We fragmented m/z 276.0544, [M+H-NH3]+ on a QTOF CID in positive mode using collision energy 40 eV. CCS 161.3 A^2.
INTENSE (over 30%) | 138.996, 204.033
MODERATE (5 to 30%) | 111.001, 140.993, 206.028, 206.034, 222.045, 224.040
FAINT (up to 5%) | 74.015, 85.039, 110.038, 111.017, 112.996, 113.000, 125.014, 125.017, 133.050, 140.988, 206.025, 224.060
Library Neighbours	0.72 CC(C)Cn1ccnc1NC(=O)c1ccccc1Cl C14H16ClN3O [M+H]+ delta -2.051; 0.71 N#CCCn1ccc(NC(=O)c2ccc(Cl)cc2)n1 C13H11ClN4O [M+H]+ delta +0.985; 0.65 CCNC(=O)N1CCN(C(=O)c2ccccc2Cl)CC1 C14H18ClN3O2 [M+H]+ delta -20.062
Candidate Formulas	C9H14FN4O4P (0.0 ppm), C13H13ClN4O2 (+3.3 ppm), C15H13FO5 (-3.5 ppm), C7H15ClF2N4O4 (-4.5 ppm); 55 CHNOPSFCl formulas within 10 ppm
Formula	C13H13ClN4O2
Precursor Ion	C13H11ClN3O2+
Fragments	222.045 C10H9ClN3O+, 204.033 C10H7ClN3+, 138.996 C7H4ClO+
Groups	amide, benzene ring, pyrazole, aryl chloride
Smiles	NC(=O)CCn1ccc(NC(=O)c2cccc(Cl)c2)n1
